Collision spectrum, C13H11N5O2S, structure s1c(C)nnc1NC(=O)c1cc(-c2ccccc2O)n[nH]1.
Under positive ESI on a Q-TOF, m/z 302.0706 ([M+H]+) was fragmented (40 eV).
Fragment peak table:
# Minor (≤ 5 %)
104.050, 116.029 [C3H6N3S+], 77.039 [C6H5+]
# Intermediate (5–30 %)
132.045, 131.050, 103.055
# Dominant (> 30 %)
187.051 [C10H7N2O2+]
CCS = 167.6
